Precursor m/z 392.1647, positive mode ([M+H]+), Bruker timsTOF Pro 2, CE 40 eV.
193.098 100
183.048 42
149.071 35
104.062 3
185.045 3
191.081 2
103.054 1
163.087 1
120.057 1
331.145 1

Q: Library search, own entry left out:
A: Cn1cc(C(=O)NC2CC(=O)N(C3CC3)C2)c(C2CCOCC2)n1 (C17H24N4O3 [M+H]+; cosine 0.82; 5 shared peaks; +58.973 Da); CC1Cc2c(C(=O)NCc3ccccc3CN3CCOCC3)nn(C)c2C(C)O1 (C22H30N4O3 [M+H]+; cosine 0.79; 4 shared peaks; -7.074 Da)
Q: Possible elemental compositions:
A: C17H30NO5PS (-2.1 ppm), C19H25N3O4S (+2.2 ppm), C22H22ClN5 (+2.7 ppm); 105 CHNOPSFCl formulas within 10 ppm
Q: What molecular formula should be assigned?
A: C19H25N3O4S
Q: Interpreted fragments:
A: 193.098 C10H13N2O2+; 183.048 C9H11O2S+; 149.071 C8H9N2O+
Q: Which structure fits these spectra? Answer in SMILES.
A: c1(C)ccc(CNC(=O)c2nn(C)c3c2CC(C)OC3C)cc1S(C)(=O)=O
